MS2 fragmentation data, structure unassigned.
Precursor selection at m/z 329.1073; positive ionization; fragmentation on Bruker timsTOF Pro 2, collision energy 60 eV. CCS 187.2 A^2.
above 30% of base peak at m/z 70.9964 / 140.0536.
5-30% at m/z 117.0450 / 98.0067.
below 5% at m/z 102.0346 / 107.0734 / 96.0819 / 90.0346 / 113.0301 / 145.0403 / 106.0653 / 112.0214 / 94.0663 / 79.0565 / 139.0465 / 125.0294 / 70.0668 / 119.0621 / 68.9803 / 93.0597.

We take [M+H]+, so the intact neutral weighs 329.1073 - 1.0073 = 328.1000 Da.
Formula: C16H16N4O2S, +1.9 ppm, RDBE 11 (one of 72 candidates at 10 ppm).
Reading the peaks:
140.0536 C7H10NS+, loss of C9H7N3O2
117.0450 C7H5N2+, loss of C9H12N2O2S
102.0346 C7H4N+, loss of C9H13N3O2S
98.0067 C4H4NS+, loss of C12H13N3O2
90.0346 C6H4N+, loss of C10H13N3O2S
Which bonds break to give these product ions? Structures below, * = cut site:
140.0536 *Cc1csc(C(C)C)n1
117.0450 *Nc1ccc(C#N)cc1
102.0346 *c1ccc(C#N)cc1
98.0067 *Cc1csc(*)n1
Annotation: CC(C)c1nc(CNC(=O)C(=O)Nc2ccc(C#N)cc2)cs1, C16H16N4O2S
Closely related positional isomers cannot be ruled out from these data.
